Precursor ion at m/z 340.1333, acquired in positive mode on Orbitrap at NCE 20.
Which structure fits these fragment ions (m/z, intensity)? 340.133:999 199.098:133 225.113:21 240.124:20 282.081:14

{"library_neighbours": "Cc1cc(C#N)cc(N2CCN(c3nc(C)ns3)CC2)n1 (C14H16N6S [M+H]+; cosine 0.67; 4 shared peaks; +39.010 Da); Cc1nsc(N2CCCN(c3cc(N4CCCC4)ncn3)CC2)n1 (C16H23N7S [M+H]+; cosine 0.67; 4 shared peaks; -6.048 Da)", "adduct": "[M+H]+", "neutral_mass": "339.1266", "candidate_formulas": "C16H17N7S (-1.7 ppm), C9H20F3N3O7 (+2.0 ppm), C12H19F6NO3 (-2.6 ppm); 29 CHNOPSFCl formulas within 5 ppm", "formula": "C16H17N7S", "fragments": "199.098 C11H11N4+", "rdbe": "12", "smiles": "Cc1nsc(N2CCN(c3ccc(-c4cccnc4)nn3)CC2)n1"}
